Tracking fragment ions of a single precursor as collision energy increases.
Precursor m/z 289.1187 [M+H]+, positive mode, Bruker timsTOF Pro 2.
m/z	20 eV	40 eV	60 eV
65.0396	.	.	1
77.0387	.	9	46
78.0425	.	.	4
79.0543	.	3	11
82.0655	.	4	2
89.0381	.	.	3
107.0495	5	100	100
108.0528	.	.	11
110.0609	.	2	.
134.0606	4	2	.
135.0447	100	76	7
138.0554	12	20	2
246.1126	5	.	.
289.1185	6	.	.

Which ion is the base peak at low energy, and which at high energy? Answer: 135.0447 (C8H7O2+) and 107.0495 (C7H7O+), respectively.
1. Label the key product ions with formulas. 138.0554 C7H8NO2+; 135.0447 C8H7O2+; 107.0495 C7H7O+; 79.0543 C6H7+; 77.0387 C6H5+
2. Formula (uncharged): C15H16N2O4
3. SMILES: c1cc(CNC(=O)c2ncoc2C(C)C)ccc1C(=O)O
4. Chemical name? 4-({[5-(propan-2-yl)-1,3-oxazol-4-yl]formamido}methyl)benzoic acid
